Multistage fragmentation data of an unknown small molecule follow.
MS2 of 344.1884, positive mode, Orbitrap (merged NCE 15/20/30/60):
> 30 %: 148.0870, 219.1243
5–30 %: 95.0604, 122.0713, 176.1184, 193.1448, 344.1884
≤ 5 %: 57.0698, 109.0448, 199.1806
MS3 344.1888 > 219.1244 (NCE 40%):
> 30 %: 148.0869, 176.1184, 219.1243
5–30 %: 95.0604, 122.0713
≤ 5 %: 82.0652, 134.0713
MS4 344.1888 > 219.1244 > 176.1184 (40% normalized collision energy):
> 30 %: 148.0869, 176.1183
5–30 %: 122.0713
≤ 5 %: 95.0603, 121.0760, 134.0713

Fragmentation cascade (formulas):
C18H23FN5O+ -(C7H8FN)-> C11H15N4O+ -(CHNO)-> C10H14N3+
Q: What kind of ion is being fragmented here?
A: [M+H]+
Q: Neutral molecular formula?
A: C18H22FN5O
Q: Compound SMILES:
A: Cc1ccc(N2CCCC(NC(=O)NCc3cccc(F)c3)C2)nn1
